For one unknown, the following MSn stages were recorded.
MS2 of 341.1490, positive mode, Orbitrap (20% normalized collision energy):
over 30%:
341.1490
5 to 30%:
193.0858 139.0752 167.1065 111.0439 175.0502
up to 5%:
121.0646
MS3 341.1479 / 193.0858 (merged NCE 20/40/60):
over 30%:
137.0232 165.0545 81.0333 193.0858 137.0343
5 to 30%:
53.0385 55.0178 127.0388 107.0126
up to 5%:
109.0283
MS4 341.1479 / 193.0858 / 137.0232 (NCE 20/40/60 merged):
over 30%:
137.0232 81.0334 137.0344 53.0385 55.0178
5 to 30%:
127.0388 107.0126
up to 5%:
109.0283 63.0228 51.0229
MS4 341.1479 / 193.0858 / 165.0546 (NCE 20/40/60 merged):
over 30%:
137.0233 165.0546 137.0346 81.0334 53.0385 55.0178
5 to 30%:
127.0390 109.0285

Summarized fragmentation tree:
C19H21N2O4+, minus C8H8N2O gives C11H13O3+, minus C4H8 gives C7H5O3+
C19H21N2O4+, minus C8H8N2O gives C11H13O3+, minus C2H4 gives C9H9O3+
1. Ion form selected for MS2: [M+H]+
2. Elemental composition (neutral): C19H20N2O4
3. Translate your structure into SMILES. CCOc1ccc(C(=O)Nc2ccc3c(c2)CC(=O)N3)cc1OCC
